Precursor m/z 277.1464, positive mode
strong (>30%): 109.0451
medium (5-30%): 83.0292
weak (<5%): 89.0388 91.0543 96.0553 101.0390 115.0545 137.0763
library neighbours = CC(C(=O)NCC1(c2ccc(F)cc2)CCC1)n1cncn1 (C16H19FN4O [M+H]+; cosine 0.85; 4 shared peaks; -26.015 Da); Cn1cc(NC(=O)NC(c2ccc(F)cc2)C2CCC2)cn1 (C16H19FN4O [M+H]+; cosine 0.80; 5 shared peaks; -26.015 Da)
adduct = [M+H]+
neutral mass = 276.1386
formula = C14H17FN4O
groups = amide, benzene ring, aryl fluoride
smiles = Cc1nc(CNC(=O)C(C)(C)c2ccccc2F)n[nH]1
instrument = Bruker timsTOF Pro 2
collision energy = 60 eV
ccs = 164.4
